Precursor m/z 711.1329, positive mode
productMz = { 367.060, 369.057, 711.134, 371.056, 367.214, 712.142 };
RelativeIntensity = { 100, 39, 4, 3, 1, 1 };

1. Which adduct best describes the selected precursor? [2M+Na]+
2. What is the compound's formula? C13H17ClN4O3S
3. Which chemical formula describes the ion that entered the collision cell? C26H34Cl2N8NaO6S2+
4. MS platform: Bruker timsTOF Pro 2
5. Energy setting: stepped 20/40/60 eV
6. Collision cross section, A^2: 265.0
